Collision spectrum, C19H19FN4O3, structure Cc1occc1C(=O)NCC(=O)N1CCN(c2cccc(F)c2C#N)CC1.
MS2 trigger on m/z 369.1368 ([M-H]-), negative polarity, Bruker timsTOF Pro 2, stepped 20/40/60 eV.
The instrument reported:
major (30-100%): 135.0368 [C7H4FN2-]	164.0352 [C8H6NO3-]	204.0949 [C11H11FN3-]
moderate (5-30%): 161.0515 [C9H6FN2-]	207.0776 [C10H11N2O3-]	286.1003 [C15H13FN3O2-]	349.1309 [C19H17N4O3-]	369.1379 [C19H18FN4O3-]
CCS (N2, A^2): 183.9
